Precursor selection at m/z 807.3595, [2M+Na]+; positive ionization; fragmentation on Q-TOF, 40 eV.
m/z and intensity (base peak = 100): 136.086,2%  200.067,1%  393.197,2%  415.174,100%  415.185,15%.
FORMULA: C22H24N4O3
SMILES: COc1ccccc1C(C)NC(=O)C(=O)Nc1cc(C)nn1-c1ccc(C)cc1
